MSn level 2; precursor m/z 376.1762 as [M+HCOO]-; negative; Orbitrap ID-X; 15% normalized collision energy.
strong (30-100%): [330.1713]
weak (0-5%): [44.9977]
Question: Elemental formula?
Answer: C19H25NO4
Question: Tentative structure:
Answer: CC(C)c1ccccc1C(=O)NC1CCOC2(C1)CC(C(=O)O)C2
